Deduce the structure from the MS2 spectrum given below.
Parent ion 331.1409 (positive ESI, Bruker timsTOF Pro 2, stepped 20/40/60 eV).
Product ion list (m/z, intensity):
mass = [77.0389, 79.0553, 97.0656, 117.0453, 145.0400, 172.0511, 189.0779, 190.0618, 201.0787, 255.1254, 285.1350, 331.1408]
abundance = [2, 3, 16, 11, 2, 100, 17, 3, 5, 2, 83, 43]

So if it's [M+H]+, the molecule itself is 331.1409 - 1.0073 = 330.1336 Da.
With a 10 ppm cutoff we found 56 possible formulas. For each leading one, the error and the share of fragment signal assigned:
C16H18N4O4 +2.5 ppm, 100%
C14H15FN8O -5.0 ppm, 100%
C16H18F4N2O -5.8 ppm, 100%
Coverage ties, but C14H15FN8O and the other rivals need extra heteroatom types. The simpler C16H18N4O4 is right (+2.5 ppm; RDBE 10).
Consistent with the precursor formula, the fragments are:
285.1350 C15H17N4O2+, loss of formic acid (or H2O + CO) (CH2O2)
201.0787 C10H9N4O+, loss of C6H10O3
190.0618 C9H8N3O2+, loss of C7H11NO2
189.0779 C9H9N4O+, loss of C7H10O3
172.0511 C9H6N3O+, loss of C7H13NO3
97.0656 C6H9O+, loss of C10H10N4O3
Portions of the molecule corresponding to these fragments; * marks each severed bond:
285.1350 *C(NC(=O)c1ncn(-c2ccccc2)n1)C1CCCOC1
201.0787 *C(*)NC(=O)c1ncn(-c2ccccc2)n1
189.0779 *NC(=O)c1ncn(-c2ccccc2)n1
172.0511 *C(=O)c1ncn(-c2ccccc2)n1
What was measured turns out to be O=C(NC(C(=O)O)C1CCCOC1)c1ncn(-c2ccccc2)n1, i.e. C16H18N4O4.
